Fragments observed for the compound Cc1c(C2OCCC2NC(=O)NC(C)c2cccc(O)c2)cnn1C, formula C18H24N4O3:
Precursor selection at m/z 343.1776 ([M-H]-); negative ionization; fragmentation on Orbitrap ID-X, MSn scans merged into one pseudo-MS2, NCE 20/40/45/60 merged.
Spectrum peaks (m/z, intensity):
mz               rel. int. [%]    label
--------------------------------------------------
41.9981          6                CNO-
65.0396          2                C5H5-
91.0554          7                C7H7-
93.0346          16               C6H5O-
119.0502         88               C8H7O-
120.0455         22               C7H6NO-
120.0581         9                C8H8O-
134.0611         8                C8H8NO-
136.0768         100              C8H10NO-
162.0558         5                C9H8NO2-
343.1774         53               C18H23N4O3-
